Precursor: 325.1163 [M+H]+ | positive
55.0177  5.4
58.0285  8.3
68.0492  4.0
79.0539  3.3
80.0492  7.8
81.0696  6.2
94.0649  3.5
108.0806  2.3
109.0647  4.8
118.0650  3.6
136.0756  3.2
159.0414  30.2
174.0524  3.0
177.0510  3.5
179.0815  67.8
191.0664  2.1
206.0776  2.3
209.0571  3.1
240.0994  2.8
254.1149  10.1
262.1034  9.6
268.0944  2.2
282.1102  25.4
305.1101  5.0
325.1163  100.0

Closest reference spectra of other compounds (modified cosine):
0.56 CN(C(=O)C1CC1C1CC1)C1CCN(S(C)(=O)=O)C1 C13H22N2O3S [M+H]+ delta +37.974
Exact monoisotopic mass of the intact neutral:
324.1086
Candidate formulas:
C16H15F3N2O2 (+1.4 ppm), C13H25ClN2OS2 (-2.0 ppm), C12H17N6O3P (-2.9 ppm); 33 CHNOPSFCl formulas within 5 ppm
Neutral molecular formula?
C16H15F3N2O2
What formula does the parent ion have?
C16H16F3N2O2+
Detected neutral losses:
CHNO (isocyanic acid) to 282.1102
Structure, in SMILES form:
CN1C(=O)NC(c2cccc(C(F)(F)F)c2)C2=C1CCCC2=O
MS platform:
Orbitrap ID-X
CE:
merged NCE 20/45/60
